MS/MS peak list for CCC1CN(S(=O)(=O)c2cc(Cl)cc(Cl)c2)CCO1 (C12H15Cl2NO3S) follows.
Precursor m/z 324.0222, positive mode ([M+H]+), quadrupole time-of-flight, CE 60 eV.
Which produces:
[
m_z: 74.0155 | relInt: 6 | id: C6H2+
m_z: 84.0813 | relInt: 25 | id: C5H10N+
m_z: 100.0752 | relInt: 5 | id: C5H10NO+
m_z: 108.9847 | relInt: 69 | id: C6H2Cl+
m_z: 139.0068 | relInt: 2
m_z: 139.0565 | relInt: 2
m_z: 144.9611 | relInt: 100 | id: C6H3Cl2+
m_z: 172.9679 | relInt: 27
]
